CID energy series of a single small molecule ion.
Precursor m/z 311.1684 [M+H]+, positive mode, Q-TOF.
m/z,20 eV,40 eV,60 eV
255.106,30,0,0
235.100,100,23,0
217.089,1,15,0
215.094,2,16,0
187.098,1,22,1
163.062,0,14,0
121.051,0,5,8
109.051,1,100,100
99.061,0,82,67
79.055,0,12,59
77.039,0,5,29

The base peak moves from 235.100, C11H12FN4O+, at the lowest energy to 109.051, C4H5N4+, at the highest.
fragments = 255.106 C11H13F2N4O+, 235.100 C11H12FN4O+, 217.089 C11H10FN4+, 215.094 C11H11N4O+, 187.098 C10H11N4+, 163.062 C7H7N4O+, 109.051 C4H5N4+, 99.061 C6H8F+
formula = C15H20F2N4O
smiles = CC(C)(C)n1cc(C#N)c(NC(=O)C2CCC(F)(F)CC2)n1
